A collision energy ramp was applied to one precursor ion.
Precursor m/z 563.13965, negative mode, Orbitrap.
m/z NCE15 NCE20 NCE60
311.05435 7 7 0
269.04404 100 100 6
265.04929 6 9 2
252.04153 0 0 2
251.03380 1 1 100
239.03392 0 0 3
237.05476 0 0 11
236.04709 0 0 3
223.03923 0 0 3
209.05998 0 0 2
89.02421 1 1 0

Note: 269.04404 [C15H9O5-] is the top peak at low CE, replaced by 251.03380 [C15H7O4-] once the energy is high.
ADDUCT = [M-H]-
FORMULA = C26H28O14
CLASS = Benzenoids > Anthracenes > Anthraquinones
SMILES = O=C1c2ccccc2C(=O)c2c1cc(OC1OC(COC3OCC(O)C(O)C3O)C(O)C(O)C1O)c(CO)c2O
NAME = Lucidin-3-O-primveroside
MAIN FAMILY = Rubiaceae
